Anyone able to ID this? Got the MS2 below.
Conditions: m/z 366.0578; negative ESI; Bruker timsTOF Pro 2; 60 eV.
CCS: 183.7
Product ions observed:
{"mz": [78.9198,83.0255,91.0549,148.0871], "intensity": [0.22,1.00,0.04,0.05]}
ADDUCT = [M-H]-
NEUTRAL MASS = 367.0644
PRECURSOR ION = C14H17BrN5O2-
FRAGMENTS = 148.0871 C8H10N3-, 83.0255 C3H3N2O-, 78.9198 Br-
DIAGNOSTIC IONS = 78.9198 = bromide
FORMULA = C14H18BrN5O2
RDBE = 8
GROUPS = amide; pyrazole; aryl bromide
SMILES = c1(C)nc(C(C)(NC(=O)c2[nH]nc(CC)c2Br)C2CC2)no1
